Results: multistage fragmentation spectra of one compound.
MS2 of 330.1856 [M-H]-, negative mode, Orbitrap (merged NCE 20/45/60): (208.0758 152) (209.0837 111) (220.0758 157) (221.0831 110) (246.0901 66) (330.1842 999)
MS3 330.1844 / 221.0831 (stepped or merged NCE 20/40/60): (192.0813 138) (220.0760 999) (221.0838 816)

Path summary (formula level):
C23H24NO-, minus C8H13 gives C15H11NO-
1. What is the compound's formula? C23H25NO
2. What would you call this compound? C23H25NO
3. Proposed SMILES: CC(C)=CCCC1(C)C=Cc2c(c(C)cc3c2[nH]c2ccccc23)O1
